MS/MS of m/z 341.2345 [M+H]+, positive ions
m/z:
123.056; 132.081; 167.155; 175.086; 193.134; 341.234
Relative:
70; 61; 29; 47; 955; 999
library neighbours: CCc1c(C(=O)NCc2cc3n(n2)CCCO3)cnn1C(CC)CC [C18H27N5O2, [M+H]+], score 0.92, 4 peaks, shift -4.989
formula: C20H28N4O
fragments: 193.134 C11H17N2O+; 132.081 C9H10N+; 123.056 C6H7N2O+
rdbe: 9
smiles: CCc1c(C(=O)NCC2(c3ccccn3)CC2)cnn1C(CC)CC
name: 5-ethyl-1-(pentan-3-yl)-N-{[1-(pyridin-2-yl)cyclopropyl]methyl}-1H-pyrazole-4-carboxamide
instrument: Bruker timsTOF Pro 2
collision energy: 20 eV
ccs: 189.2
